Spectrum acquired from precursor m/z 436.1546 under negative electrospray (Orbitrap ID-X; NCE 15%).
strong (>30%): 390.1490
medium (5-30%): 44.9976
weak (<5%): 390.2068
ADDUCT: [M+HCOO]-
CANDIDATE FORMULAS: C19H25N3O4S (-0.5 ppm), C22H21F4NO (+1.2 ppm), C21H27Cl2N3 (-4.6 ppm); 57 CHNOPSFCl formulas within 5 ppm
FORMULA: C19H25N3O4S
FRAGMENTS: 390.1490 C19H24N3O4S-
NEUTRAL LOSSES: CH2O2 (formic acid from the adduct) to 390.1490
GROUPS: amide, tertiary amine, thioether, benzene ring, morpholine
SMILES: C1CN(C2(CNC(=O)Cn3c(=O)oc4ccccc43)CCSCC2)CCO1
